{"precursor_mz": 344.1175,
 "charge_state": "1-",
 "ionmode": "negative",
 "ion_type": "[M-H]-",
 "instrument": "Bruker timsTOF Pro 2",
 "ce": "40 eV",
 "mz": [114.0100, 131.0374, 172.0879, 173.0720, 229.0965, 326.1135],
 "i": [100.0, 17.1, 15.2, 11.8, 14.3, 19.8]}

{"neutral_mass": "345.1244", "candidate_formulas": "C18H20ClN3O2 (+1.1 ppm), C16H25ClNO3P (-3.7 ppm), C16H24FNO2S2 (+4.4 ppm), C11H22F3N5S2 (-6.1 ppm); 63 CHNOPSFCl formulas within 10 ppm", "formula": "C18H20ClN3O2", "precursor_ion": "C18H19ClN3O2-", "fragments": "229.0965 C13H13N2O2-, 131.0374 C5H8ClN2-, 114.0100 C5H5ClN-", "smiles": "Cc1c(NC(=O)c2cc(Cl)cn2C)cccc1C(=O)N1CCCC1"}
